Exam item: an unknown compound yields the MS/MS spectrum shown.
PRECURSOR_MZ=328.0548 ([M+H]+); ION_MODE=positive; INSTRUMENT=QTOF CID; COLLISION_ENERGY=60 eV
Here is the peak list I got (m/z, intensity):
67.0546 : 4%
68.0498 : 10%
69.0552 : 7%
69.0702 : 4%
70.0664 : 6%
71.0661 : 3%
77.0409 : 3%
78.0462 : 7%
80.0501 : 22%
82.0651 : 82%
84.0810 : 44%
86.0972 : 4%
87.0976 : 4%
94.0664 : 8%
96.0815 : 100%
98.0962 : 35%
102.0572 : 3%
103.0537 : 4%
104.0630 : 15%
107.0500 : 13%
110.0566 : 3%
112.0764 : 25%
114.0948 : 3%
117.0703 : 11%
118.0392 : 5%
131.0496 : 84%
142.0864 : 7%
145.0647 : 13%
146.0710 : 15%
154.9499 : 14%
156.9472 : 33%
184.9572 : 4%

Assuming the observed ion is [M+H]+, M is 328.0548 - 1.0073 = 327.0475 Da.
The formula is C14H18BrNO3 (+1.6 ppm, RDBE 6).
Fragment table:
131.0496 C9H7O+, loss of C5H12BrNO2
112.0764 C6H10NO+, loss of C8H9BrO2
98.0962 C6H12N+, loss of C8H7BrO3
96.0815 C6H10N+, loss of C8H9BrO3
84.0810 C5H10N+, loss of C9H9BrO3; tetrahydropyridinium (piperidine type)
82.0651 C5H8N+, loss of C9H11BrO3
80.0501 C5H6N+, loss of C9H13BrO3
Each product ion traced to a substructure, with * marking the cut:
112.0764 *C(=O)N1CCC(*)CC1
84.0810 *C1CCN(*)CC1
82.0651 *C1CCN(*)CC1
80.0501 *C1CCN(*)CC1
The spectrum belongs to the C14H18BrNO3 compound COCC(=O)N1CCC(Oc2cccc(Br)c2)CC1.
